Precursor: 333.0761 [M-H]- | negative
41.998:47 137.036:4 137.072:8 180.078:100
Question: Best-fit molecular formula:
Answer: C15H15ClN4O3
Question: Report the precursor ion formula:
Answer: C15H14ClN4O3-
Question: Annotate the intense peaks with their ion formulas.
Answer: 180.078 C8H10N3O2-; 137.072 C7H9N2O-; 137.036 C6H5N2O2-; 41.998 CNO-
Question: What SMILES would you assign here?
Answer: O=C(Nc1ccccc1Cl)N1CCC(c2cc(=O)[nH]c(=O)[nH]2)C1
Question: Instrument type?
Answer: Orbitrap ID-X, MSn scans merged into one pseudo-MS2
Question: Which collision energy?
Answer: stepped or merged NCE 15/20/40/60
